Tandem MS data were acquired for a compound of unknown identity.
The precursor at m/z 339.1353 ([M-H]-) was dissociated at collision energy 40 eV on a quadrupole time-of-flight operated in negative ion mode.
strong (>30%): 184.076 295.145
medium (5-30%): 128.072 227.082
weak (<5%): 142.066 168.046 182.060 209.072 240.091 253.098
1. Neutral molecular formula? C19H20N2O4
2. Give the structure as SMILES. Cc1[nH]c(=O)c(C(=O)N2CCCC(C(=O)O)C2)cc1-c1ccccc1
